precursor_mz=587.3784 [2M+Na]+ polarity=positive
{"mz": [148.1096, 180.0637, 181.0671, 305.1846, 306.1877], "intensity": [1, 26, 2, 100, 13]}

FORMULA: C15H26N2O3
RDBE: 4
SMILES: CC(C)C(CNC(=O)N1CCC(C2CC2)CC1)C(=O)O
INSTRUMENT: Bruker timsTOF Pro 2
COLLISION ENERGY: 40 eV
CCS: 250.2
